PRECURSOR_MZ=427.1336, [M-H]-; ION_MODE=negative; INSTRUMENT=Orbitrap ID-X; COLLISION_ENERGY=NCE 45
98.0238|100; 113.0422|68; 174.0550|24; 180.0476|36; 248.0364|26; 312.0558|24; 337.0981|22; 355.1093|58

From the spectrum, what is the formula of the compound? C22H24N2O5S
Inferred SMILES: CCOC(=O)c1c(CC(C)C)csc1NC(=O)c1cccc(N2C(=O)CCC2=O)c1
